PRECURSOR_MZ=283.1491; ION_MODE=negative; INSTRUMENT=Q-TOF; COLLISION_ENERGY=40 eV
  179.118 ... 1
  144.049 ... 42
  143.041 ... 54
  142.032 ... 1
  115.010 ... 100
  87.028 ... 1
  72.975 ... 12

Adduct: [M-H]-
Candidate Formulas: C14H21F5 (+0.1 ppm), C22H20 (-0.4 ppm), C12H18F2N6 (+1.0 ppm), C14H24N2O2S (+1.9 ppm), C11H22F2N2O4 (+5.7 ppm); 19 CHNOPSFCl formulas within 10 ppm
Formula: C14H24N2O2S
Fragments: 144.049 C6H10NOS-, 143.041 C6H9NOS-, 115.010 C4H5NOS-, 72.975 C2HOS-
Smiles: CC(C)(SCC(=O)NC1CCC1)C(=O)NC1CCC1
